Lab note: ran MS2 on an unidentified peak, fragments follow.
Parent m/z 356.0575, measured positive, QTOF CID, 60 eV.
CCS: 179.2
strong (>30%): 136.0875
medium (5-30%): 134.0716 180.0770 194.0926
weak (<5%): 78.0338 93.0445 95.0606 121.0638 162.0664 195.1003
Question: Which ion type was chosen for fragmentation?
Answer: [M+H]+
Question: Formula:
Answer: C15H15Cl2N3O3
Question: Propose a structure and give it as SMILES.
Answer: n1nc(COc2ccc(Cl)cc2Cl)n2c1CC(C(=O)OC)CC2
